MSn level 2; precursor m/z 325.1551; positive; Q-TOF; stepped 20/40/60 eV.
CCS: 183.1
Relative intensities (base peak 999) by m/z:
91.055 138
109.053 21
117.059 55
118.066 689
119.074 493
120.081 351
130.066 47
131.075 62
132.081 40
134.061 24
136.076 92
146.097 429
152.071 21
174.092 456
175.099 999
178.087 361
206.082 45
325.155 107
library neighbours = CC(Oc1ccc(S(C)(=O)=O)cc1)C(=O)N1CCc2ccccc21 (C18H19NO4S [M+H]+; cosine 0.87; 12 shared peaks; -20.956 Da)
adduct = [M+H]+
neutral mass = 324.1474
formula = C19H20N2O3
precursor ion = C19H21N2O3+
smiles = C(=O)(C(C)Oc1ccc(NC(C)=O)cc1)N1CCc2ccccc21
